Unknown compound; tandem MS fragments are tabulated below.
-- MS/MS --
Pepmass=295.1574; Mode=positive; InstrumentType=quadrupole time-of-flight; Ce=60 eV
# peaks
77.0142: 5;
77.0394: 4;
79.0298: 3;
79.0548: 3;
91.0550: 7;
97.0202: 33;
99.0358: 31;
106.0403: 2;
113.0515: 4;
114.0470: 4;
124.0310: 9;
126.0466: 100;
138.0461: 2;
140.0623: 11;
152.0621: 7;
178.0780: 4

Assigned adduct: [M+H]+. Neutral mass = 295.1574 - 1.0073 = 294.1501 Da.
Accurate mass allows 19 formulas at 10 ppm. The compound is C14H19FN4O2 (+3.1 ppm, 7 rings plus double bonds).
Here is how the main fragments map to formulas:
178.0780 C9H9FN3+, loss of C5H11NO2
152.0621 C7H7FN3+, loss of C7H13NO2
140.0623 C6H7FN3+, loss of C8H13NO2
126.0466 C5H5FN3+, loss of C9H15NO2
124.0310 C5H3FN3+, loss of C9H17NO2
114.0470 C4H5FN3+, loss of C10H15NO2
99.0358 C4H4FN2+, loss of C10H16N2O2
97.0202 C4H2FN2+, loss of C10H18N2O2
With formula C14H19FN4O2, the structure that explains the spectrum is Fc1cnc(N2CCC(C3CCC(C(N)=O)O3)CC2)nc1.
